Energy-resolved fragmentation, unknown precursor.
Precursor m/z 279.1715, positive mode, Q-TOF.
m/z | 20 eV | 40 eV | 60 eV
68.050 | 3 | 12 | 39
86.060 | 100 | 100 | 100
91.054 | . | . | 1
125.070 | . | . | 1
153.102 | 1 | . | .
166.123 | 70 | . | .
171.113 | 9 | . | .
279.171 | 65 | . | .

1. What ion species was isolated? [M+H]+
2. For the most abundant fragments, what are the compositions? 166.123 C10H16NO+, 86.060 C4H8NO+, 68.050 C4H6N+
3. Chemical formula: C15H22N2O3
4. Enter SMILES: Cc1ccc(OC(C)CNC(=O)C2CC(O)CN2)cc1
5. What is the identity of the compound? 4-hydroxy-N-[2-(4-methylphenoxy)propyl]pyrrolidine-2-carboxamide
